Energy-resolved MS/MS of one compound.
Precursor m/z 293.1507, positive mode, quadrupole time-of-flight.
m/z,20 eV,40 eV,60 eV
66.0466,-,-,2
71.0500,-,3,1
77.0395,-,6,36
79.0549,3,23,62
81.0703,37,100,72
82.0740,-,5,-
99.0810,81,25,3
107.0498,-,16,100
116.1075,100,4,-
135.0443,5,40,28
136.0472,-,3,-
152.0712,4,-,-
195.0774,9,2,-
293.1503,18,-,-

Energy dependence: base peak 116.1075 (C6H14NO+) at low CE -> 107.0498 (C7H7O+) at high CE.
1. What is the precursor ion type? [M+H]+
2. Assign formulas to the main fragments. 135.0443 C8H7O2+; 116.1075 C6H14NO+; 107.0498 C7H7O+; 99.0810 C6H11O+; 81.0703 C6H9+; 79.0549 C6H7+; 77.0395 C6H5+
3. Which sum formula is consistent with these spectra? C15H20N2O4
4. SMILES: O=C(NCc1ccc(C(=O)O)cc1)NC1CCCOCC1
